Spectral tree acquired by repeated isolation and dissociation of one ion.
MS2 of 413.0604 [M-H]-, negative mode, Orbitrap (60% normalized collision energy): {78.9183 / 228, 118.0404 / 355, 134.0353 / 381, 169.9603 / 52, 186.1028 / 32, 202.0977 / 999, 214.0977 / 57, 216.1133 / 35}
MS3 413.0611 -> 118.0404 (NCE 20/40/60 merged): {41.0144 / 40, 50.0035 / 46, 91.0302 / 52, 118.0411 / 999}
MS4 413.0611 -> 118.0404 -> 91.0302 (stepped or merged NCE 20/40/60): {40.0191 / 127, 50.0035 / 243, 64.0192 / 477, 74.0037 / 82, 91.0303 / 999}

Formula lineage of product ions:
C19H18BrN4O2- -(C13H14BrNO2)-> C6H4N3- -(CHN)-> C5H3N2-
Give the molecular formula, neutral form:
C19H19BrN4O2
What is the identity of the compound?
N-(4-BROMOPHENYL)-2-{3-CYCLOPENTYL-2-OXO-1H,2H,3H-IMIDAZO[4,5-B]PYRIDIN-1-YL}ACETAMIDE
Structure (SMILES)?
O=C(Cn1c(=O)n(C2CCCC2)c2ncccc21)Nc1ccc(Br)cc1
